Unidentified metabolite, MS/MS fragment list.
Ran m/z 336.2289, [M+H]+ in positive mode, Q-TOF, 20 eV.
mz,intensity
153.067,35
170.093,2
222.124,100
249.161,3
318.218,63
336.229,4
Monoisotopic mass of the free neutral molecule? 335.2209. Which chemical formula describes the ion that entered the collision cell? C18H30N3O3+. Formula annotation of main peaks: 318.218 C18H28N3O2+, 222.124 C11H16N3O2+, 153.067 C7H9N2O2+. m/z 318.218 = C18H28N3O2+. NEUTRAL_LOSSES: H2O (water) to 318.218. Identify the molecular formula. C18H29N3O3. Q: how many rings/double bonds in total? 6. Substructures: amide, alcohol, methoxy, pyrrolidine, pyrazole. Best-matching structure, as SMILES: COCCn1ccc(C(=O)N2CCCC2C2CCCCC2(C)O)n1.
